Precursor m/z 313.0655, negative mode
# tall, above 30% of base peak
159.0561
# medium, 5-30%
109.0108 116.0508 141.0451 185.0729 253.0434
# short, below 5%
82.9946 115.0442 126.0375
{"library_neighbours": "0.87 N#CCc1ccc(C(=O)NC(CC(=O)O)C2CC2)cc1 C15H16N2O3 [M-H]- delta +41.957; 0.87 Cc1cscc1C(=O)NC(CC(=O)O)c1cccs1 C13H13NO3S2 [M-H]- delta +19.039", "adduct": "[M-H]-", "formula": "C16H14N2O3S", "neutral_losses": "C2H4O2 (acetic acid) to 253.0434", "name": "3-[(1H-indol-6-yl)formamido]-3-(thiophen-2-yl)propanoic acid", "smiles": "O=C(O)CC(NC(=O)c1ccc2cc[nH]c2c1)c1cccs1", "instrument": "Bruker timsTOF Pro 2", "collision_energy": "40 eV", "ccs": "193.4"}
